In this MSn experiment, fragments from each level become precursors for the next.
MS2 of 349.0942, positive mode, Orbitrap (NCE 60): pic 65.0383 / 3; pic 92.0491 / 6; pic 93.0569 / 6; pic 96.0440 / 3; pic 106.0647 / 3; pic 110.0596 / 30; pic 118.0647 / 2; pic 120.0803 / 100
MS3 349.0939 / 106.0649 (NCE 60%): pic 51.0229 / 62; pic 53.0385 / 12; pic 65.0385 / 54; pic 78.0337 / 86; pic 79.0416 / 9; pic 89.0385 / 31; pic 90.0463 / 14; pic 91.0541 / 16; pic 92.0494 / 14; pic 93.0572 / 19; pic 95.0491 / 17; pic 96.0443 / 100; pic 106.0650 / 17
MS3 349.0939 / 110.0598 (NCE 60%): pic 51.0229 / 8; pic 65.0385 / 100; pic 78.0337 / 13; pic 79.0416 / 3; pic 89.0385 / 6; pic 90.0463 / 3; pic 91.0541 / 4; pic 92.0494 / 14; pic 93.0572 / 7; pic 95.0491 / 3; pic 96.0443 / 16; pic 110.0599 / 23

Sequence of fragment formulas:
C13H16F3N4O2S+, minus C6H8F3N3O2S gives C7H8N+
- What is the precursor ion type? [M+H]+
- So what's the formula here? C13H15F3N4O2S
- Top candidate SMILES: Cn1nc(C(F)(F)F)cc1S(=O)(=O)NCCCc1ccccn1
